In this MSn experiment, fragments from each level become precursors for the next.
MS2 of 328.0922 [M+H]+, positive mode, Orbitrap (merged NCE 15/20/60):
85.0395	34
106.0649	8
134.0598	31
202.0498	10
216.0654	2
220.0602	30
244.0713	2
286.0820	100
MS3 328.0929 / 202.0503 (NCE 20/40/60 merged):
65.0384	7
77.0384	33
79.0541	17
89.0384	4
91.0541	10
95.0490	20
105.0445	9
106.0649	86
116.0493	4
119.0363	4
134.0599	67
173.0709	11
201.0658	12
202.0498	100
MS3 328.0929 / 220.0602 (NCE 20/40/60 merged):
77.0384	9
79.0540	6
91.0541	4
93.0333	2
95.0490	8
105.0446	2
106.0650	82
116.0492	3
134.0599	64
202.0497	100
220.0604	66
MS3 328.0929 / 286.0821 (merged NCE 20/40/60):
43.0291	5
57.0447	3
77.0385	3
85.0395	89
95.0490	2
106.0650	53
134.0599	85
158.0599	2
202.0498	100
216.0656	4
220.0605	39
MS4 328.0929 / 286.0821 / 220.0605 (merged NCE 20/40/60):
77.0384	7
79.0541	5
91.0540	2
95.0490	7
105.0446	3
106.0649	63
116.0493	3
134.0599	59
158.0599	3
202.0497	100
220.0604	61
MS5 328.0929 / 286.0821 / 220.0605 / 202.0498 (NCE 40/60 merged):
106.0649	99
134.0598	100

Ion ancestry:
C16H14N3O5+, minus C5H6N2O2 gives C11H8NO3+
C16H14N3O5+, minus C2H2O gives C14H12N3O4+
1. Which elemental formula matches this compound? C16H13N3O5
2. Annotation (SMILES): n1nc(C)oc1C(=O)c1c(OC(C)=O)c2ccccc2n(C)c1=O
